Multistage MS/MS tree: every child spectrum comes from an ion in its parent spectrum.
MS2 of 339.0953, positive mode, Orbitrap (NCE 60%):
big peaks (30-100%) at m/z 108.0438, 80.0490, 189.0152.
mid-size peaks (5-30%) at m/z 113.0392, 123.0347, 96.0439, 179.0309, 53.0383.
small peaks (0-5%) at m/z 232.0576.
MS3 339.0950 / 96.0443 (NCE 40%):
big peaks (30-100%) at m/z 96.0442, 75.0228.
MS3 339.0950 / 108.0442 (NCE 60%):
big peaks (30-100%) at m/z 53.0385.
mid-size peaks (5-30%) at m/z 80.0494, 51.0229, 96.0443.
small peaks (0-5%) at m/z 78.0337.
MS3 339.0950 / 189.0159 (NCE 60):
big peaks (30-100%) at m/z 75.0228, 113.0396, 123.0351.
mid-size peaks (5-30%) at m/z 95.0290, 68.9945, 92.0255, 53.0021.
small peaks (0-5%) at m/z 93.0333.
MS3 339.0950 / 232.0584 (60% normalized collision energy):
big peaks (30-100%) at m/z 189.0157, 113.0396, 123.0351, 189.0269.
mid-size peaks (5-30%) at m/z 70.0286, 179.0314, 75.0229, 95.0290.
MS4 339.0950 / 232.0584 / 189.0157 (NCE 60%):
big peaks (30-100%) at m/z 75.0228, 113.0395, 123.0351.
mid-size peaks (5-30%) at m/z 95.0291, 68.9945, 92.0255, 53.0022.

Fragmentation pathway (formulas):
C16H14F3N2O3+, minus C11H8F3NO2 gives C5H6NO+
C16H14F3N2O3+, minus C10H8F3NO2 gives C6H6NO+
C16H14F3N2O3+, minus C8H10N2O gives C8H4F3O2+
C16H14F3N2O3+, minus C6H5NO gives C10H9F3NO2+, minus C2H5N gives C8H4F3O2+
Q: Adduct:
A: [M+H]+
Q: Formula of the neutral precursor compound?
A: C16H13F3N2O3
Q: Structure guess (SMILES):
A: O=C(c1ccc(OC(F)(F)F)cc1)N1CCOc2ncccc2C1
